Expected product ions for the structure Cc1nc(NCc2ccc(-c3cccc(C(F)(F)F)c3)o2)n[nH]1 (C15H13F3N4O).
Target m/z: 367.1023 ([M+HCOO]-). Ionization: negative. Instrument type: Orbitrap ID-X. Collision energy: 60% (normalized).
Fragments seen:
big peaks, > 30 %	44.998, 96.043, 97.051, 123.067, 145.026, 187.037
mid-size peaks, 5–30 %	41.003, 107.036, 109.051, 147.067, 175.062
small peaks, ≤ 5 %	82.040, 121.051, 123.031, 133.051, 169.026, 213.052, 251.055
